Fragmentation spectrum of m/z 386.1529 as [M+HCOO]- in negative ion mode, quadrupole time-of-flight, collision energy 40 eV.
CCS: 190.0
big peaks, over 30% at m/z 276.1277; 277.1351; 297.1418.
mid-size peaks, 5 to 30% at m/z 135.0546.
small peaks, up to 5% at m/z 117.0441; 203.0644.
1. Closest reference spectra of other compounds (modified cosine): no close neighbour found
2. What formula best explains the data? C19H20FN3O2
3. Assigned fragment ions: 297.1418 C18H18FN2O-, 277.1351 C18H17N2O-, 135.0546 C7H7N2O-
4. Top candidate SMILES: NC(=O)Nc1cccc(C(=O)N2CCCC2Cc2ccc(F)cc2)c1
5. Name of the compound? (3-{2-[(4-fluorophenyl)methyl]pyrrolidine-1-carbonyl}phenyl)urea
